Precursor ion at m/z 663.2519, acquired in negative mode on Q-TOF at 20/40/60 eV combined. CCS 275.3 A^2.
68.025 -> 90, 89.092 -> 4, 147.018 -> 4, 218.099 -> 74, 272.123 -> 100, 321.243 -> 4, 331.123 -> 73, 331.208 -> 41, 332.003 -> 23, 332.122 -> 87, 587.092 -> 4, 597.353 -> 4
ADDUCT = [2M-H]-
NEUTRAL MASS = 332.1285
FORMULA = C16H17FN4O3
SMILES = Cc1ccc(C(=O)NC2CC(C(=O)O)CC2n2ccnn2)cc1F
